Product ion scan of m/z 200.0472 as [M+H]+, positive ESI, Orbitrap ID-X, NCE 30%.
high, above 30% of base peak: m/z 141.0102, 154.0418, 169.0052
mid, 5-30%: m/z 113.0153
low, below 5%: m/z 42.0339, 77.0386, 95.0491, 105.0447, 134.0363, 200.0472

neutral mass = 199.0400
diagnostic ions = 77.0386 = phenyl
formula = C9H10ClNO2
smiles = C(NC)(C(=O)O)c1ccccc1Cl
